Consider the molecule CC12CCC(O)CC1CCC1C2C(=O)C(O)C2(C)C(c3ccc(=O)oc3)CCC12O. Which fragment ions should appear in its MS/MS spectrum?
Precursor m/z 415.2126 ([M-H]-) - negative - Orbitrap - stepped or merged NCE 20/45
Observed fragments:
mass/charge = 415.2121,397.2044,371.2225,353.2136,277.1454
Abundance = 100,13,13,20,51
